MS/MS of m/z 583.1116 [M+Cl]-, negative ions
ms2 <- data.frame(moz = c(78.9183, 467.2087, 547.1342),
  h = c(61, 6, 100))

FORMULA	C28H29BrN4O3
FRAGMENTS	547.1342 C28H28BrN4O3-, 467.2087 C28H27N4O3-, 78.9183 Br-
NEUTRAL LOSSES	ClH (hydrogen chloride) to 547.1342
GROUPS	ester, ketone, aniline nitrogen, benzene ring, pyridine
NAME	Zaurategrast ethyl ester
SMILES	C(Cc1ccc(Nc2nccc3ccncc23)cc1)(NC1=C(Br)C(=O)C12CCCCC2)C(=O)OCC
INSTRUMENT	Orbitrap ID-X
COLLISION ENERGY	NCE 15%
